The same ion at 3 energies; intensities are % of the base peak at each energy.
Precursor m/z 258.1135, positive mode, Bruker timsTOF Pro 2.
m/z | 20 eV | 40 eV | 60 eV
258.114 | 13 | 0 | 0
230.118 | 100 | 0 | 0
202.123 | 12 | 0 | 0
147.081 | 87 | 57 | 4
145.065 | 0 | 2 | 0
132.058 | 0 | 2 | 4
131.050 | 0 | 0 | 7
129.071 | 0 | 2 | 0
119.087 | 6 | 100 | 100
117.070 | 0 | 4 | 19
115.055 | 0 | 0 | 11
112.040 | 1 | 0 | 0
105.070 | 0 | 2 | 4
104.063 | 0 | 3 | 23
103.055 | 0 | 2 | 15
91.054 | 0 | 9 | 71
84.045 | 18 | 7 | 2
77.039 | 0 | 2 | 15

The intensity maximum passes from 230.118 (C14H16NO2+) at low energy to 119.087 (C9H11+) at high energy.
adduct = [M+H-NH3]+
fragments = 230.118 C14H16NO2+, 202.123 C13H16NO+, 147.081 C10H11O+, 119.087 C9H11+, 117.070 C9H9+, 115.055 C9H7+, 104.063 C8H8+, 103.055 C8H7+
formula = C15H18N2O3
smiles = Cc1cc2c(cc1C)C(C(=O)NC1(C(N)=O)CC1)CO2
